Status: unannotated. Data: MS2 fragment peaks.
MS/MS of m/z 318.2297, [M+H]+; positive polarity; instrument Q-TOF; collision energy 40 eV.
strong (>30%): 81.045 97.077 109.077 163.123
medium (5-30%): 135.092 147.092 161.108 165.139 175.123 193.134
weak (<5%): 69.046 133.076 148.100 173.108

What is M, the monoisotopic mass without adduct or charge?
317.2216
Parent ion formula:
C17H28N5O+
Q: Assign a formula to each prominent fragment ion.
193.134 C11H17N2O+; 163.123 C10H15N2+; 109.077 C6H9N2+; 97.077 C5H9N2+; 81.045 C4H5N2+
Assignment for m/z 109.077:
C6H9N2+
Product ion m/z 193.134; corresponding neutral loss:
C6H11N3
Neutral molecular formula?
C17H27N5O
Compute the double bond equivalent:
7
Can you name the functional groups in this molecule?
secondary amine; imidazole; pyrazole
What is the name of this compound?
[(1-ethyl-1H-imidazol-2-yl)(oxan-4-yl)methyl][(1-ethyl-1H-pyrazol-4-yl)methyl]amine
SMILES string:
CCn1cc(CNC(c2nccn2CC)C2CCOCC2)cn1
